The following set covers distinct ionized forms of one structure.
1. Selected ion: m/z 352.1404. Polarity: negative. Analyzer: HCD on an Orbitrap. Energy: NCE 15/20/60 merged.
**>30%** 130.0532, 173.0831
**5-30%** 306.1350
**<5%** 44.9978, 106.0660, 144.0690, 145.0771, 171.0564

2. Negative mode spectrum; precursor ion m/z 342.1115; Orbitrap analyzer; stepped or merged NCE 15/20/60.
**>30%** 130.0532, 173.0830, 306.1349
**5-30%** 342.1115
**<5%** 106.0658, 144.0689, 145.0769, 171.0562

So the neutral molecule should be 307.1422 from 352.1404 as [M+HCOO]-, 307.1421 from 342.1115 as [M+Cl]-.
Molecular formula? C17H17N5O
Q: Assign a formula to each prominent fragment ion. from the [M+Cl]- precursor, 306.1349 C17H16N5O-, 173.0830 C9H9N4-, 130.0532 C8H6N2-, 106.0658 C7H8N-
Exam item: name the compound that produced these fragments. DDX3-IN-1
Connectivity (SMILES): Cc1cn(-c2ccc(NC(=O)Nc3ccccc3C)cc2)nn1
